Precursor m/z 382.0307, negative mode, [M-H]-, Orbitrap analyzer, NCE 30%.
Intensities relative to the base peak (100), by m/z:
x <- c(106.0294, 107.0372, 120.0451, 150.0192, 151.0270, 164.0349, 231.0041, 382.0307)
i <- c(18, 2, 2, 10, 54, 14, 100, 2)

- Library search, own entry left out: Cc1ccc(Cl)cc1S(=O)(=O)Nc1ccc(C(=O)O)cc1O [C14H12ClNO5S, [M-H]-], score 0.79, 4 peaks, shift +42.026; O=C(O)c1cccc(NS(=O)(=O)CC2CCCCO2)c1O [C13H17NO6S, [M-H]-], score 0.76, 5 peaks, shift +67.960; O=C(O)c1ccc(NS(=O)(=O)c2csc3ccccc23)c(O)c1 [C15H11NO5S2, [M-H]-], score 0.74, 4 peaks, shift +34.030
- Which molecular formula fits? C15H8F7NO3
- Annotate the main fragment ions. 231.0041 C8H2F7-; 164.0349 C8H6NO3-; 151.0270 C7H5NO3-; 150.0192 C7H4NO3-; 106.0294 C6H4NO-
- Can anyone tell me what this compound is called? Nelonemdaz
- SMILES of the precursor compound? O=C(O)c1cc(NCc2c(F)c(F)c(C(F)(F)F)c(F)c2F)ccc1O
